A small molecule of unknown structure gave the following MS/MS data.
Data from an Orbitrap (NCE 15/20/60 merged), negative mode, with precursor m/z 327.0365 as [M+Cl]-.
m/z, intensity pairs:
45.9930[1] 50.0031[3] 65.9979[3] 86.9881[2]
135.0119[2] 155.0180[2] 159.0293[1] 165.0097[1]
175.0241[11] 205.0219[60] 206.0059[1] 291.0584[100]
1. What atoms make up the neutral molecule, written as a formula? C11H11F3N2O4
2. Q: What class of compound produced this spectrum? Benzenoids > Benzene and substituted derivatives > Trifluoromethylbenzenes
3. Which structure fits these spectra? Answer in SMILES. CC(C)(O)C(=O)Nc1ccc([N+](=O)[O-])c(C(F)(F)F)c1
4. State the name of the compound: Hydroxyflutamide
